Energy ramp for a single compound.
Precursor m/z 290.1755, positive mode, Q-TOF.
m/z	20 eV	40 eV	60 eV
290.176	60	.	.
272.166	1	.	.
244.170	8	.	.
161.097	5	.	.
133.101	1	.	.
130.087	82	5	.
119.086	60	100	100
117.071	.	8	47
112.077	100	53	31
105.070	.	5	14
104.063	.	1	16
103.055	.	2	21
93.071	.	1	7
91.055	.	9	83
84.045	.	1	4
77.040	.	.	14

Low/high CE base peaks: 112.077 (C6H10NO+) / 119.086 (C9H11+).
Adduct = [M+H]+
Fragments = 130.087 C6H12NO2+; 119.086 C9H11+; 117.071 C9H9+; 112.077 C6H10NO+; 105.070 C8H9+; 104.063 C8H8+; 103.055 C8H7+; 91.055 C7H7+
Formula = C17H23NO3
Smiles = Cc1ccccc1C(C)CC(=O)NC1CCC(C(=O)O)C1
Name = 3-[3-(2-methylphenyl)butanamido]cyclopentane-1-carboxylic acid
